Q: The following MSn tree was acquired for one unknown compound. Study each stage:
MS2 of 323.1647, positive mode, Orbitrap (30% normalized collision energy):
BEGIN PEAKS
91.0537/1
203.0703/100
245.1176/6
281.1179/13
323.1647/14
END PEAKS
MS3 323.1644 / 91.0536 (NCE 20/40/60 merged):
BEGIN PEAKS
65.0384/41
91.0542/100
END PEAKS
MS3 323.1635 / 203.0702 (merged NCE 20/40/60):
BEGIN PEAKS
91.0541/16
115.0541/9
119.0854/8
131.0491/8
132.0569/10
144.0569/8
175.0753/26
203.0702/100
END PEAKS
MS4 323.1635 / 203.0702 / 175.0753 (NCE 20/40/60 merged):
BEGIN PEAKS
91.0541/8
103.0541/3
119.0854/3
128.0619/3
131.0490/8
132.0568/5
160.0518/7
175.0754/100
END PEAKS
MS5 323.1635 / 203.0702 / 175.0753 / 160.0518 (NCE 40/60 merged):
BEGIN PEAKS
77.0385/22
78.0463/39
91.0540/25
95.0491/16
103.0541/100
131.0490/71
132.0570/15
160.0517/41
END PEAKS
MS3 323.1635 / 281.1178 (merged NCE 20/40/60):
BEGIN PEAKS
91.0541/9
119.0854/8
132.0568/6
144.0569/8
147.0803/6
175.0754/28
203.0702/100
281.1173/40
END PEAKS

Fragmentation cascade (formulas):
C21H23O3+, minus C14H16O3 gives C7H7+
C21H23O3+, minus C9H12 gives C12H11O3+, minus CO gives C11H11O2+, minus CH3 gives C10H8O2+
C21H23O3+, minus C3H6 gives C18H17O3+
{"adduct": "[M+H]+", "formula": "C21H22O3", "smiles": "Cc1c(Cc2ccccc2)c(=O)oc2c(C)c(OC(C)C)ccc12"}
